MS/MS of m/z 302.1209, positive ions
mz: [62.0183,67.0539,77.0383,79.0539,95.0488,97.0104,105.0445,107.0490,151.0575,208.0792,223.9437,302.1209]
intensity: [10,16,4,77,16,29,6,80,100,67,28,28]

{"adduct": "[M+H-H2O]+", "formula": "C17H21NO3S", "fragments": "208.0792 C11H14NOS+; 151.0575 C9H11S+; 107.0490 C7H7O+; 97.0104 C5H5S+; 79.0539 C6H7+", "rdbe": "8", "smiles": "O=C(NCCC(O)c1ccco1)C1(c2cccs2)CCCC1", "instrument": "Orbitrap ID-X", "collision_energy": "stepped or merged NCE 15/20/60"}
